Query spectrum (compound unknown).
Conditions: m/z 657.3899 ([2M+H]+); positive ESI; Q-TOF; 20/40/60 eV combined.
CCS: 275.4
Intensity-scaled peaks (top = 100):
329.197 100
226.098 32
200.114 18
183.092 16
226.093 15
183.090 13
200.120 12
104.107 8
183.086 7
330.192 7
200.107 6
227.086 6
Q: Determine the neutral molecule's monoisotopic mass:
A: 328.1899
Q: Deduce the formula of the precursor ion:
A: C36H49N8O4+
Q: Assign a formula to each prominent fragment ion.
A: 329.197 C18H25N4O2+, 226.098 C13H12N3O+, 183.092 C12H11N2+
Q: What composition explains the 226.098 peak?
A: C13H12N3O+
Q: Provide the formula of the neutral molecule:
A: C18H24N4O2
Q: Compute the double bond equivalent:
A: 9
Q: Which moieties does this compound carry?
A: methoxy, urea, benzene ring, imidazole
Q: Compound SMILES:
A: CCC(COC)NC(=O)N1CCc2[nH]cnc2C1c1ccccc1
